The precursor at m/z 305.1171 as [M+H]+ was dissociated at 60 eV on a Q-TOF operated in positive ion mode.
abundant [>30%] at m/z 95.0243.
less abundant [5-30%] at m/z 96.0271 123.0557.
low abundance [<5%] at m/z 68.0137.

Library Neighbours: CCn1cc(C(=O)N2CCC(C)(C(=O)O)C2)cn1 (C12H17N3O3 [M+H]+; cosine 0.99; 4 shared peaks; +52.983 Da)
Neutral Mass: 304.1091
Formula: C15H17ClN4O
Smiles: n1(CC)cc(C(=O)Nc2cc(Cl)ccc2NC2CC2)cn1
